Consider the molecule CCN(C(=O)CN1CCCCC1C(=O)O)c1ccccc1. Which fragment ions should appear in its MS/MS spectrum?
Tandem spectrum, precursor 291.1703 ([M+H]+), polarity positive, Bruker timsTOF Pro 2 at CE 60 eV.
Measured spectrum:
# m/e, rel. int. (%)
84.081, 100
114.091, 80
96.081, 32
142.087, 8
106.065, 5
68.050, 4
94.065, 3
79.054, 3
CCS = 168.4
